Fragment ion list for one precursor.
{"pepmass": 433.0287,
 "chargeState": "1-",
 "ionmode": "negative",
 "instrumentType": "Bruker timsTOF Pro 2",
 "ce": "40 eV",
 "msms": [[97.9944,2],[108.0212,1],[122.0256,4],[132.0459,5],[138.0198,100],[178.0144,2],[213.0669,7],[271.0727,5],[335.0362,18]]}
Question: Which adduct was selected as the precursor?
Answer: [M-H]-
Question: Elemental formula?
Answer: C17H14N4O6S2
Question: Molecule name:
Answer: 2-(4-nitrophenoxy)-N-{4-[(1,3-thiazol-2-yl)sulfamoyl]phenyl}acetamide
Question: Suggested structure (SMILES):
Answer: O=C(COc1ccc([N+](=O)[O-])cc1)Nc1ccc(S(=O)(=O)Nc2nccs2)cc1
